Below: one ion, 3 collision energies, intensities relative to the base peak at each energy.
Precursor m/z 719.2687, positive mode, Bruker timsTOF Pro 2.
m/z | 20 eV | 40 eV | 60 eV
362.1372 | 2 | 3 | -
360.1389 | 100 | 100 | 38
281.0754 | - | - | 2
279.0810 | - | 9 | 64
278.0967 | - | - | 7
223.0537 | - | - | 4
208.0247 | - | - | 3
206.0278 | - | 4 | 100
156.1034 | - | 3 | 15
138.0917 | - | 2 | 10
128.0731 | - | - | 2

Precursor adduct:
[2M+H]+
Write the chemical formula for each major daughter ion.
206.0278 C10H8NO2S+, 138.0917 C8H12NO+
Which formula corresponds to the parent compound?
C18H21N3O3S
Best-matching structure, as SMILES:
O=C(c1ccc2c(c1)NC(=O)CCS2)N1CC(NC(=O)C2CCC2)C1
